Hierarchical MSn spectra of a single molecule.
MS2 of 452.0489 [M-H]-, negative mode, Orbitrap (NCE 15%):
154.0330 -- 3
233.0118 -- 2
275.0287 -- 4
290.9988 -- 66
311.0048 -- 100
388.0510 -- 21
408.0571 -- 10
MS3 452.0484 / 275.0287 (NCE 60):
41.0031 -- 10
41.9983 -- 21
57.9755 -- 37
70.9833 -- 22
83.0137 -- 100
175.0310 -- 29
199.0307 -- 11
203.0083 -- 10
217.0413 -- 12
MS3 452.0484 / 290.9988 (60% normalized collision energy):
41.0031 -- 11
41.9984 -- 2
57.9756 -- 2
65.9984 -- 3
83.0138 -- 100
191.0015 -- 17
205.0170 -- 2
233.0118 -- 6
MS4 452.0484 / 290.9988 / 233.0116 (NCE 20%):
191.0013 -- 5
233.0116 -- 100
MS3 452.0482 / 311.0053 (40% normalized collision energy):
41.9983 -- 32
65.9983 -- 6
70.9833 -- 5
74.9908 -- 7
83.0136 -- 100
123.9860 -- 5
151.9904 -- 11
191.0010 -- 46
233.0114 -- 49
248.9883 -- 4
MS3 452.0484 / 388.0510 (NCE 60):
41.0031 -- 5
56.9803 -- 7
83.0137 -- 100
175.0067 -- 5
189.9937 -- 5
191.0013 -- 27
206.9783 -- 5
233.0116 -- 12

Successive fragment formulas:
C19H16ClFN3O5S-, minus C6H11NO2S gives C13H5ClFN2O3-
C19H16ClFN3O5S-, minus CH4OS gives C18H12ClFN3O4-
Formula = C19H17ClFN3O5S
Smiles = C1(NC(=O)c2c(-c3c(F)cccc3Cl)noc2C)C(=O)N2C1SC(C)(C)C2C(=O)O
Name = Flucloxacillin
